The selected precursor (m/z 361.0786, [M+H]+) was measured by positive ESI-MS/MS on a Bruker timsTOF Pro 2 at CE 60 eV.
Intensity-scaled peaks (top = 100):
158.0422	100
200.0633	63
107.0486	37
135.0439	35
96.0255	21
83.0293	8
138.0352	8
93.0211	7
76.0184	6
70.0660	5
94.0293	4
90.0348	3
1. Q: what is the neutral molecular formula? C13H14F2N4O4S
2. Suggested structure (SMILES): C1CN(C)S(=O)(=O)C1c1nc(-c2ccc(OCC(F)F)cn2)no1
